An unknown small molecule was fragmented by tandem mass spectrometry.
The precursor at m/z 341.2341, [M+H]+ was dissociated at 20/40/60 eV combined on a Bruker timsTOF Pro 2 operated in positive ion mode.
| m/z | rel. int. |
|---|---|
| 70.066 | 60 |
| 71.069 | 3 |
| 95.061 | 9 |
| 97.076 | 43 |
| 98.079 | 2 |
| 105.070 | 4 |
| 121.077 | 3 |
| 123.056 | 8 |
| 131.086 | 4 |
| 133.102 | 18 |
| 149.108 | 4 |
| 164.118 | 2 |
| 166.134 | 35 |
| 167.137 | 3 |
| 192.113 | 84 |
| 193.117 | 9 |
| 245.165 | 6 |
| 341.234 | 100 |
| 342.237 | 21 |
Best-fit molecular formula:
C20H28N4O
SMILES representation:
Cc1cccc(C)c1CCNC(=O)N1CCCC1Cc1ccnn1C
